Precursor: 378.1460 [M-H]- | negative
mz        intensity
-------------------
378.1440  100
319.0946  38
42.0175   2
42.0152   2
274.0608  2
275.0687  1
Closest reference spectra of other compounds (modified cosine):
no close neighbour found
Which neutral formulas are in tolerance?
C21H21N3O4 (+0.2 ppm), C13H22F5N3O4 (+0.6 ppm), C13H25N5O6S (+1.9 ppm), C16H30ClN3OS2 (+3.7 ppm); 46 CHNOPSFCl formulas within 5 ppm
State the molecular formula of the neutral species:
C21H21N3O4
Precursor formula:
C21H20N3O4-
Class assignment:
Organoheterocyclic compounds > Diazanaphthalenes > Benzodiazines
Groups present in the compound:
alcohol, methoxy, aniline nitrogen, benzene ring, pyrimidine, alkyne
Can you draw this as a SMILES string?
n1cnc2cc(OCCOC)c(OCCO)cc2c1Nc1cccc(C#C)c1
Which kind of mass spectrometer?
Orbitrap ID-X
Collision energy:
NCE 20%
